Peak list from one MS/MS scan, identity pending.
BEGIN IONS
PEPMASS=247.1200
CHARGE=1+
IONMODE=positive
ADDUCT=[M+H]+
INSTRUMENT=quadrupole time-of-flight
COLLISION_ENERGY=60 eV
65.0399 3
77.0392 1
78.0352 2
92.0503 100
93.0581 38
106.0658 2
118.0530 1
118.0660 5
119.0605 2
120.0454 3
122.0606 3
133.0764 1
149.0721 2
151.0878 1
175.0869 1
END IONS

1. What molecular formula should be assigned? C12H14N4O2
2. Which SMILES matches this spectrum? n1oc(C)nc1CN(C)C(=O)c1cncc(C)c1
3. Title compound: N,5-dimethyl-N-[(5-methyl-1,2,4-oxadiazol-3-yl)methyl]pyridine-3-carboxamide
